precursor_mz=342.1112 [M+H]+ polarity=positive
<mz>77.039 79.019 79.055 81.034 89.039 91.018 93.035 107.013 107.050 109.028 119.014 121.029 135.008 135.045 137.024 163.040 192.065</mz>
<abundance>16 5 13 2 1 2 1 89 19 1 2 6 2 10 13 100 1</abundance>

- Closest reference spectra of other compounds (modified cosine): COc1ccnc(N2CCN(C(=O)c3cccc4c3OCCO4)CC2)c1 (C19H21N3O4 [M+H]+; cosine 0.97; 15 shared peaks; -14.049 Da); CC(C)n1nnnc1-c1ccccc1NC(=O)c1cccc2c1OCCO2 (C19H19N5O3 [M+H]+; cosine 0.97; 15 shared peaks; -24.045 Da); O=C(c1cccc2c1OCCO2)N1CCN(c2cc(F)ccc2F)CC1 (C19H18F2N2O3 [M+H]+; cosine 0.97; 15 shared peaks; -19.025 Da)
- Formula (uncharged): C14H19N3O5S
- What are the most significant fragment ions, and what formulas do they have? 163.040 C9H7O3+, 107.050 C7H7O+, 107.013 C6H3O2+, 79.055 C6H7+, 77.039 C6H5+
- Product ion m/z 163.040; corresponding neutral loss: C5H13N3O2S
- Any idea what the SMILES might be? CNS(=O)(=O)N1CCN(C(=O)c2cccc3c2OCCO3)CC1
- Instrument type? Bruker timsTOF Pro 2
- CE: 60 eV
- Collision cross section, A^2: 174.0
